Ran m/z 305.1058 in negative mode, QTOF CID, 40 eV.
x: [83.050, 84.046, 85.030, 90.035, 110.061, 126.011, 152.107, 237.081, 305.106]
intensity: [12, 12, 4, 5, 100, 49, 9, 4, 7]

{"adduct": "[M-H]-", "neutral_mass": "306.1135", "candidate_formulas": "C16H19ClN2O2 (-1.4 ppm), C9H18F4N4OS (-2.2 ppm), C7H20F2N6OS2 (+7.4 ppm), C14H15F5N2 (-8.0 ppm); 46 CHNOPSFCl formulas within 10 ppm", "formula": "C16H19ClN2O2", "groups": "amide, benzene ring, piperidine, aryl chloride", "smiles": "O=C(Nc1ccccc1Cl)C1CCCN(C(=O)C2CC2)C1"}
